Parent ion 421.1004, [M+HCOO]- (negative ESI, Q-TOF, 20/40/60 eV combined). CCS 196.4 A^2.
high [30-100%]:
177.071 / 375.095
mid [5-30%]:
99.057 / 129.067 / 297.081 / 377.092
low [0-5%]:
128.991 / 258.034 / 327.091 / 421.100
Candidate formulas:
C16H22ClFN2O3S (-0.5 ppm), C16H25Cl2F3S (+4.2 ppm), C14H26Cl2O7 (-8.9 ppm); 143 CHNOPSFCl formulas within 10 ppm
Which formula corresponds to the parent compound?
C16H22ClFN2O3S
Tentative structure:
CSCC(CCO)NC(=O)NC1CCOC1c1ccc(Cl)c(F)c1
